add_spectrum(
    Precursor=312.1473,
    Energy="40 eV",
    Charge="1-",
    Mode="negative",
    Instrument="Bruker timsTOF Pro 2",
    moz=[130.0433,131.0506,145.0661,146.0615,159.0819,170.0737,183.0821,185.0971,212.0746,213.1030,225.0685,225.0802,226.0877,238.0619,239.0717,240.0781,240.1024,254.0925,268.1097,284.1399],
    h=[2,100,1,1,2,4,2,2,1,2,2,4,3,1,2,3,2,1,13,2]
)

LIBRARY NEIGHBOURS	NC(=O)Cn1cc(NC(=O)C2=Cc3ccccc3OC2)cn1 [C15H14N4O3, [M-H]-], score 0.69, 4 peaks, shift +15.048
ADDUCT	[M-H]-
FORMULA	C16H19N5O2
FRAGMENTS	226.0877 C14H12NO2-, 131.0506 C9H7O-
SMILES	c12oc(C(=O)N(CC)CC(C)c3nn[nH]n3)cc1cccc2C
